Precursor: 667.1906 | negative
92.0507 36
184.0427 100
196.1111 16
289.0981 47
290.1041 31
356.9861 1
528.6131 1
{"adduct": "[2M-H]-", "formula": "C16H18N2O4S", "smiles": "CCc1ccc(S(=O)(=O)NCCc2ccccn2)cc1C(=O)O", "instrument": "Bruker timsTOF Pro 2", "collision_energy": "60 eV", "ccs": "246.5"}
